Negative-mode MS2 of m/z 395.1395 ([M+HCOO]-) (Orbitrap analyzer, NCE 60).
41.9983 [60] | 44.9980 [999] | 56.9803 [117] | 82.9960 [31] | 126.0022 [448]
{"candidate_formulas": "C16H22N4O3S (+0.1 ppm), C14H24F2N4S2 (+0.7 ppm), C11H25F3N4OS2 (-2.5 ppm), C18H23ClF4 (-3.3 ppm), C10H25Cl2FN6O2 (+3.7 ppm); 33 CHNOPSFCl formulas within 5 ppm", "formula": "C16H22N4O3S", "fragments": "126.0022 C5H4NOS-, 82.9960 C4H3S-, 41.9983 CNO-", "smiles": "CN1CCC(N2CCC(NC(=O)c3ccc(C(N)=O)s3)CC2)C1=O"}
